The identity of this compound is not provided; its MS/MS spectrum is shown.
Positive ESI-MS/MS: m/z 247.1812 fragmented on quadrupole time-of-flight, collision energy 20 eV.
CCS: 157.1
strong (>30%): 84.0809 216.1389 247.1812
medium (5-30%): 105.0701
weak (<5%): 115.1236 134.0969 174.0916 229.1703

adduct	[M+H]+
formula	C15H22N2O
smiles	CNC1CCCN(C(=O)Cc2ccc(C)cc2)C1
